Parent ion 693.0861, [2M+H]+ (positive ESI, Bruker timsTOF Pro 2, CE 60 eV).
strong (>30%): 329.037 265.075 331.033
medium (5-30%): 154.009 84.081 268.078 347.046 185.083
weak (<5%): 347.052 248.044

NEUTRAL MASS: 346.0390
FORMULA: C13H15ClN2O5S
SMILES: CC1(CNS(=O)(=O)c2ccc(C(=O)O)c(Cl)c2)CCC(=O)N1
NAME: 2-chloro-4-{[(2-methyl-5-oxopyrrolidin-2-yl)methyl]sulfamoyl}benzoic acid
